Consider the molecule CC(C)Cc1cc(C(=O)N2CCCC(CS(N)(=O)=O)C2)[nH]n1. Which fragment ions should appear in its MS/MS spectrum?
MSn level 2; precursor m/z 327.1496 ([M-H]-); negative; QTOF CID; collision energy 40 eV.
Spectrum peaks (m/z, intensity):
strong (>30%): 79.9805 [H2NO2S-] 124.0331 246.1597 [C14H20N3O-] 115.0876
medium (5-30%): 178.0978 [C9H12N3O-] 177.0688 [C6H13N2O2S-] 63.9634 [O2S-] 123.0930 [C7H11N2-] 113.0053 [C5H5OS-] 177.0765 151.0882 [C8H11N2O-] 78.9723 [HNO2S-]
Ion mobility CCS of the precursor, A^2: 188.4
